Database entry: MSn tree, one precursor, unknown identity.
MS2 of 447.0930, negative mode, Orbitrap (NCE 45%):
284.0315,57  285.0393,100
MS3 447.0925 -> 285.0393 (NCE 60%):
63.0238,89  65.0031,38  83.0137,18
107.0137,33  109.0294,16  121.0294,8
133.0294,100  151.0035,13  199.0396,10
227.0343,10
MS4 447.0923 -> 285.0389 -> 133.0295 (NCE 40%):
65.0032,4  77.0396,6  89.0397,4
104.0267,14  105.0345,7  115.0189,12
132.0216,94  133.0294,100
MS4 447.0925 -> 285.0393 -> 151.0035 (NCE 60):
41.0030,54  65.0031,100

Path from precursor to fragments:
C21H19O11- -(C6H10O5)-> C15H9O6- -(C7H4O4)-> C8H5O2-
Precursor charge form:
[M-H]-
Assigned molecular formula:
C21H20O11
Substance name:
Cynaroside
Proposed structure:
OC1C(O)C(CO)OC(Oc2cc(O)c3c(=O)cc(-c4ccc(O)c(O)c4)oc3c2)C1O
